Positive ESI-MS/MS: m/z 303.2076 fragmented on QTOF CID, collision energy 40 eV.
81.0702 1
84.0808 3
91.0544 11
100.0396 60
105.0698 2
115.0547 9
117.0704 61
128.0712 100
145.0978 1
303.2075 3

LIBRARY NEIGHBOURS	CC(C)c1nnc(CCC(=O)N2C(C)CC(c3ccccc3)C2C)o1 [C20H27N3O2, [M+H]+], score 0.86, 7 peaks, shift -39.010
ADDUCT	[M+H]+
CANDIDATE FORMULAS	C15H27FN2O3 (-0.8 ppm), C18H26N2O2 (+3.0 ppm), C17H31ClO2 (-3.1 ppm), C8H24F2N8O2 (+4.3 ppm), C15H30N2O2S (-8.2 ppm); 12 CHNOPSFCl formulas within 10 ppm
FORMULA	C18H26N2O2
FRAGMENTS	128.0712 C6H10NO2+, 117.0704 C9H9+, 115.0547 C9H7+, 100.0396 C4H6NO2+, 91.0544 C7H7+
SMILES	CC1CCCC(c2ccccc2)N1CCCN1CCOC1=O
